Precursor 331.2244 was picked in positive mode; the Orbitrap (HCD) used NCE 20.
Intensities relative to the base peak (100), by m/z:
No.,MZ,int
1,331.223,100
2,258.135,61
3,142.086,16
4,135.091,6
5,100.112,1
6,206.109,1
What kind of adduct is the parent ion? [M+H]+
Monoisotopic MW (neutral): 330.2168
Formulas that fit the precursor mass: C17H26N6O (+1.0 ppm), C22H28F2 (+3.7 ppm), C16H31ClN4O (-4.6 ppm); 10 CHNOPSFCl formulas within 5 ppm
Neutral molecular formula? C17H26N6O
Interpreted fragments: 258.135 C13H16N5O+
Detected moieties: amide, tertiary amine, pyrrolidine, pyrazole, pyrimidine
Which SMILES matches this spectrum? CCN(CC)CCNC(=O)c1cc(N2CCCC2)n2nccc2n1
Name: N-[2-(DIETHYLAMINO)ETHYL]-7-(PYRROLIDIN-1-YL)PYRAZOLO[1,5-A]PYRIMIDINE-5-CARBOXAMIDE
